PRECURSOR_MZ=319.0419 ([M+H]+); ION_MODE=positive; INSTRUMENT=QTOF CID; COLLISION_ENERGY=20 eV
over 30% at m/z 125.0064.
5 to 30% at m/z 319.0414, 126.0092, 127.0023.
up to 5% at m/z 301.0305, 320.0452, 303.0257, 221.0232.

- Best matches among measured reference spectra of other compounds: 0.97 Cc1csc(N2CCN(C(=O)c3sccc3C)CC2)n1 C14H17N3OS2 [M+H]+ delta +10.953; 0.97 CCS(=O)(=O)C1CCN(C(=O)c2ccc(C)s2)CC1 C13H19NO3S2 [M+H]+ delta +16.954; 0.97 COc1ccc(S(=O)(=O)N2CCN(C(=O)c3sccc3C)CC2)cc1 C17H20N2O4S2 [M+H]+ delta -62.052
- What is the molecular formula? C14H11ClN4OS
- Peak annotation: 301.0305 C14H10ClN4S+; 125.0064 C6H5OS+
- Which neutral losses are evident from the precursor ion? H2O (water) to 301.0305
- Report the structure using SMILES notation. c1(NC(=O)c2ccc(C)s2)cc(Cl)ccc1-n1cncn1
